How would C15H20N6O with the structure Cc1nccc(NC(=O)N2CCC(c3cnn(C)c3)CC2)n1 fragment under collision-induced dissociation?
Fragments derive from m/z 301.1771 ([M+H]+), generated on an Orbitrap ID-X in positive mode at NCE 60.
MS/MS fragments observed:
56.0492	10 (C3H6N+)
84.0804	17 (C5H10N+)
95.0600	76 (C5H7N2+)
107.0599	10 (C6H7N2+)
121.0755	9 (C7H9N2+)
136.0501	100 (C6H6N3O+)
149.1069	12 (C9H13N2+)
164.0814	9 (C8H10N3O+)
